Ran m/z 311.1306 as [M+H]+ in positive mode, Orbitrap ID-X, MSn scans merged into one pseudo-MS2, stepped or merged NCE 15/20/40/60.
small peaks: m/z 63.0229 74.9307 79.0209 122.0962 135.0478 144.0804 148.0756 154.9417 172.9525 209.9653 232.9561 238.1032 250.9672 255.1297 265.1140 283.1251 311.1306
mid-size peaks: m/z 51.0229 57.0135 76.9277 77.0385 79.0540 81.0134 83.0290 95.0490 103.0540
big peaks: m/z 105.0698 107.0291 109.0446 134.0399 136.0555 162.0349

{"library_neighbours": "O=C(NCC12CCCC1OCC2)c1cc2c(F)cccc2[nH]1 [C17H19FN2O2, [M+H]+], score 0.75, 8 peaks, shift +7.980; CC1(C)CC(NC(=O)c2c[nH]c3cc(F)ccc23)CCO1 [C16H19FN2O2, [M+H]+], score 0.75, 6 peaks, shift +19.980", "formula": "C17H15FN4O", "precursor_ion": "C17H16FN4O+", "fragments": "109.0446 C7H6F+; 105.0698 C8H9+; 77.0385 C6H5+", "smiles": "O=C(NCCc1ccccc1)c1cn(-c2cccc(F)c2)nn1"}
